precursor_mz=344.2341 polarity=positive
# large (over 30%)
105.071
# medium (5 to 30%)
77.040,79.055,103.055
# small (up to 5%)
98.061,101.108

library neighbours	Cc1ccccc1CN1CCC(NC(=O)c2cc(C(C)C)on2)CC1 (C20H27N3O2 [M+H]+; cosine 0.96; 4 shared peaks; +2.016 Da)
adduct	[M+H]+
formula	C20H29N3O2
fragments	105.071 C8H9+; 103.055 C8H7+; 79.055 C6H7+; 77.040 C6H5+
diagnostic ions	77.040 = phenyl
smiles	Cc1ccccc1CN1CCCN(C(=O)CC2CCCC(=O)N2)CC1
instrument	Bruker timsTOF Pro 2
collision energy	60 eV
ccs	178.9
